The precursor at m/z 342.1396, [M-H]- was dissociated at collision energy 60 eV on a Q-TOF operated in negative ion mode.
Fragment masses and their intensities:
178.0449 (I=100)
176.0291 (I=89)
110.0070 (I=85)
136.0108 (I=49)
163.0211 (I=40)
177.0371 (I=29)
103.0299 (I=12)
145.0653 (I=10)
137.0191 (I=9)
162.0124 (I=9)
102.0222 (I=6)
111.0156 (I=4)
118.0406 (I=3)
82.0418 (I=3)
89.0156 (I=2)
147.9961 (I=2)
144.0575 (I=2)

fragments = 178.0449 C8H8N3S-; 176.0291 C8H6N3S-; 103.0299 C6H3N2-
formula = C17H21N5OS
groups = amide; thiophene; pyrimidine
smiles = CCCn1ccc(CNC(=O)c2sc3nc(C)nc(N)c3c2C)c1
name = 4-amino-2,5-dimethyl-N-[(1-propyl-1H-pyrrol-3-yl)methyl]thieno[2,3-d]pyrimidine-6-carboxamide
